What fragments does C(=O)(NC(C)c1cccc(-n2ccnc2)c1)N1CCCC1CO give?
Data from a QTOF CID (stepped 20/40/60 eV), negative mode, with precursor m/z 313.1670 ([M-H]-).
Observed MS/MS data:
mz,intensity,formula
67.031,9,C3H3N2-
98.060,7,C5H8NO-
143.062,73,C9H7N2-
197.059,13,
212.083,100,C12H10N3O-
313.168,95,C17H21N4O2-
CCS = 180.3
